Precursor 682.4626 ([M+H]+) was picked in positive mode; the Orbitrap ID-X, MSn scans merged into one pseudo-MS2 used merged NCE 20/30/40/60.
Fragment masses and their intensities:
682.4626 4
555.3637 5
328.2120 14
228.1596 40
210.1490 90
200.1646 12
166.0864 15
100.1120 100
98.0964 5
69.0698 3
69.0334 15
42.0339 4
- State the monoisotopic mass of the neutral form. 681.4564
- Parent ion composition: C36H64N3O9+
- Neutral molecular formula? C36H63N3O9
- Number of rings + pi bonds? 7
- Assigned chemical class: Peptidomimetics / Depsipeptides
- What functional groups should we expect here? lactone; lactam
- Give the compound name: Enniatin A
- Proposed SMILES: CCC(C)C1C(=O)OC(C(C)C)C(=O)N(C)C(C(C)CC)C(=O)OC(C(C)C)C(=O)N(C)C(C(C)CC)C(=O)OC(C(C)C)C(=O)N1C
- Family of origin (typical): Nectriaceae
